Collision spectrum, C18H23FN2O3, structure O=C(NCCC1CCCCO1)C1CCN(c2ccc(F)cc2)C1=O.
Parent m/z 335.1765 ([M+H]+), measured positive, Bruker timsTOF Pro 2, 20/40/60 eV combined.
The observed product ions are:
* 67.0543; 6% (C5H7+)
* 71.0490; 6% (C4H7O+)
* 95.0293; 5% (C6H4F+)
* 95.0855; 19% (C7H11+)
* 112.1125; 3% (C7H14N+)
* 113.0961; 10% (C7H13O+)
* 122.0403; 14% (C7H5FN+)
* 130.1230; 5% (C7H16NO+)
* 135.0495; 5% (C8H6FN+)
* 136.0551; 3% (C8H7FN+)
* 138.0917; 6% (C8H12NO+)
* 150.0714; 10% (C9H9FN+)
* 178.0668; 42% (C10H9FNO+)
* 205.0777; 8% (C11H10FN2O+)
* 206.0617; 79% (C11H9FNO2+)
* 223.0879; 28% (C11H12FN2O2+)
* 235.0883; 18% (C12H12FN2O2+)
* 288.1398; 3% (C17H19FNO2+)
* 317.1655; 11% (C18H22FN2O2+)
* 335.1766; 100% (C18H24FN2O3+)
CCS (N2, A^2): 182.6
